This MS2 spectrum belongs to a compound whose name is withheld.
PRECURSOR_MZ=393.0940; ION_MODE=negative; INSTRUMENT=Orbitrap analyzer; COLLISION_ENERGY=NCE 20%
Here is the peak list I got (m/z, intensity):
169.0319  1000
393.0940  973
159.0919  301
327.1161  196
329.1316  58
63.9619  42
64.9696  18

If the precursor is [M-H]-, then M = 393.0940 + 1.0073 = 394.1013 Da.
Tolerance 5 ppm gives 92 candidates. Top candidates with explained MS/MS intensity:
C13H23ClN6O2S2 +0.1 ppm, 100%
C12H23N6O3PS2 +0.5 ppm, 100%
C15H20F2N2O6S +0.7 ppm, 100%
C18H22N2O4S2 -2.1 ppm, 100%
C12H19ClN6O7 +2.3 ppm, 93%
Fragment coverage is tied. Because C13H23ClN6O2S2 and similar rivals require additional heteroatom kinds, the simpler C18H22N2O4S2 is chosen (-2.1 ppm; RDBE 9).
Fragments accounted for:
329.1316 C18H21N2O2S-, loss of sulfur dioxide (O2S)
327.1161 C18H19N2O2S-, loss of H2O2S
169.0319 C8H9O2S-, loss of C10H12N2O2S
159.0919 C10H11N2-, loss of C8H10O4S2
63.9619 O2S-, loss of C18H21N2O2S
Substructures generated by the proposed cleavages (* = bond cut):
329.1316 *CCCCN(*)c1ccc(NS(=O)(=O)c2cc(C)ccc2C)cc1
327.1161 *CCCCN(*)c1ccc(NS(=O)(=O)c2cc(C)ccc2C)cc1
169.0319 *S(=O)(=O)c1cc(C)ccc1C
Hence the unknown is Cc1ccc(C)c(S(=O)(=O)Nc2ccc(N3CCCCS3(=O)=O)cc2)c1, corresponding to C18H22N2O4S2.
